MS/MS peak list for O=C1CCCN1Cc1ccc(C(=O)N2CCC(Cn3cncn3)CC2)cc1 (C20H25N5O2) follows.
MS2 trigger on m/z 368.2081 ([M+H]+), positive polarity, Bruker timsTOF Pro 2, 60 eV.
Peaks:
small peaks, 0-5%: 131.086 [C10H11+], 130.067 [C9H8N+], 115.055 [C9H7+]. mid-size peaks, 5-30%: 146.097 [C10H12N+], 146.061 [C9H8NO+], 134.060 [C8H8NO+], 132.081 [C9H10N+], 131.073 [C9H9N+], 129.070 [C10H9+], 118.066 [C8H8N+], 117.071 [C9H9+], 117.058 [C8H7N+], 106.065 [C7H8N+], 105.034 [C7H5O+], 98.060 [C5H8NO+], 77.039 [C6H5+]. big peaks, 30-100%: 202.087 [C12H12NO2+], 174.092 [C11H12NO+], 91.055 [C7H7+], 89.039 [C7H5+].
CCS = 182.4
